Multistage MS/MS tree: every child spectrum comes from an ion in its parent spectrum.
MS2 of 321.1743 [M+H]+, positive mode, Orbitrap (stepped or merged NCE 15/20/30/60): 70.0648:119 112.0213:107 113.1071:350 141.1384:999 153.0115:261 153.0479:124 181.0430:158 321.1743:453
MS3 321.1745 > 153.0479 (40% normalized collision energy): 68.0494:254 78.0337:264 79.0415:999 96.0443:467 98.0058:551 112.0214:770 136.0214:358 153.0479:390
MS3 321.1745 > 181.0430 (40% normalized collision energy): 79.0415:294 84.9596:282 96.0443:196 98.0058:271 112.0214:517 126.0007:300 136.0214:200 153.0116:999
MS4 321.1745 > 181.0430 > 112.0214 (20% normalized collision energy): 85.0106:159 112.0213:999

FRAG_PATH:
C16H25N4OS+ -(C9H16N2O)-> C7H9N2S+
C16H25N4OS+ -(C8H16N2)-> C8H9N2OS+
1. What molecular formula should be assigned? C16H24N4OS
2. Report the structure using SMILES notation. Cc1nsc(NC2CC2)c1C(=O)N1CCC(N2CCCC2)C1
